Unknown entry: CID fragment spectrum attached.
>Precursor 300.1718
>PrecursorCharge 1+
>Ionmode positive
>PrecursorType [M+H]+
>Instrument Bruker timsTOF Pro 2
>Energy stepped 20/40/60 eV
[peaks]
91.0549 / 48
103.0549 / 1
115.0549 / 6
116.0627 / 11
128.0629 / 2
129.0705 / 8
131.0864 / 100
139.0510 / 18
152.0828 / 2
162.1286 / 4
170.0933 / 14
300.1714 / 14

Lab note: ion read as [M+H]+, so M = 300.1718 - 1.0073 = 299.1645 Da.
With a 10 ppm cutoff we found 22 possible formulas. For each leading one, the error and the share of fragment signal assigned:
C14H22FN3O3 0.0 ppm, 94%
C17H21N3O2 +3.8 ppm, 100%
C14H25N3O2S -7.4 ppm, 93%
C10H18FN9O +9.0 ppm, 85%
C22H21N -9.6 ppm, 84%
Best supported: C17H21N3O2, mass error +3.8 ppm, RDBE 9.
Here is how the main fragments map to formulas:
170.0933 C7H12N3O2+, loss of C10H10
139.0510 C6H7N2O2+, loss of C11H15N
131.0864 C10H11+, loss of C7H11N3O2
116.0627 C9H8+, loss of C8H14N3O2
91.0549 C7H7+, loss of C10H15N3O2; benzyl/tropylium
Here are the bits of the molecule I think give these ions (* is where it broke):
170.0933 *N(C)C(=O)CCc1nc(C)no1
139.0510 *C(=O)CCc1nc(C)no1
131.0864 *C1CCc2ccccc2C1
116.0627 *CCc1ccccc1C*
Result: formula C17H21N3O2, SMILES Cc1noc(CCC(=O)N(C)C2CCc3ccccc3C2)n1
